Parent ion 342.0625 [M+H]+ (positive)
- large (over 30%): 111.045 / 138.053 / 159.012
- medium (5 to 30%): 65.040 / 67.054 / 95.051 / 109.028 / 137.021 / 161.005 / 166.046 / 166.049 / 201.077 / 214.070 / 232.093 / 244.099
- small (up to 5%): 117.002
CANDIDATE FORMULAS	C12H14F3NO5S (+2.2 ppm), C10H20Cl2F2NO3P (+7.7 ppm), C16H14F3NS2 (+9.5 ppm); 99 CHNOPSFCl formulas within 10 ppm
FORMULA	C12H14F3NO5S
FRAGMENTS	138.053 C5H7F3N+; 137.021 C5H4F3O+; 67.054 C5H7+
NAME	(3S,4S)-1-[(2,5-dimethylfuran-3-yl)sulfonyl]-4-(trifluoromethyl)pyrrolidine-3-carboxylic acid
SMILES	Cc1cc(S(=O)(=O)N2CC(C(=O)O)C(C(F)(F)F)C2)c(C)o1
INSTRUMENT	Bruker timsTOF Pro 2
COLLISION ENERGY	40 eV
CCS	163.1
